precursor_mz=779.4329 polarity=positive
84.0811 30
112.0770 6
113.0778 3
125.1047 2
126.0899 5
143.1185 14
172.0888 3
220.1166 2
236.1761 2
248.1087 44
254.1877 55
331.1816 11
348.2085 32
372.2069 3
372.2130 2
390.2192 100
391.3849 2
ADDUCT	[2M+H]+
FORMULA	C21H28FN3O3
RDBE	9
SMILES	CC(=O)NC1CCCN(C(=O)C2CCCN(C(=O)Cc3ccc(F)cc3)C2)C1
NAME	N-(1-{1-[2-(4-fluorophenyl)acetyl]piperidine-3-carbonyl}piperidin-3-yl)acetamide
INSTRUMENT	Bruker timsTOF Pro 2
COLLISION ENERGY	60 eV
CCS	279.5
